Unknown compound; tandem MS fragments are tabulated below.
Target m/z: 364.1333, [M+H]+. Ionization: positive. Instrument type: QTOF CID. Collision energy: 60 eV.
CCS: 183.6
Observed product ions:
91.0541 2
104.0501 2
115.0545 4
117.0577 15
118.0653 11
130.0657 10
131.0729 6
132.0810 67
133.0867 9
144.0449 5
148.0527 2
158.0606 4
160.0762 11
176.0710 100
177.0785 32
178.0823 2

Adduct [M+H]+ -> M = 364.1333 - 1.0073 = 363.1260 Da
Accurate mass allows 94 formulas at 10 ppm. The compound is C17H21N3O4S (+2.1 ppm, 9 rings plus double bonds).
Here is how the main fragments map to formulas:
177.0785 C10H11NO2+, loss of C7H11N2O2S
176.0710 C10H10NO2+, loss of C7H12N2O2S
160.0762 C10H10NO+, loss of C7H12N2O3S
132.0810 C9H10N+, loss of C8H12N2O4S
117.0577 C8H7N+, loss of C9H15N2O4S
Substructure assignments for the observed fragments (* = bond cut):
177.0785 *N1CCCc2cc(C(=O)O)ccc21
176.0710 *N1CCCc2cc(C(=O)O)ccc21
160.0762 *C(=O)c1ccc2c(c1)CCCN2*
132.0810 *c1ccc2c(c1)CCCN2*
Correct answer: CC(C)Cn1cnc(S(=O)(=O)N2CCCc3cc(C(=O)O)ccc32)c1 with formula C17H21N3O4S
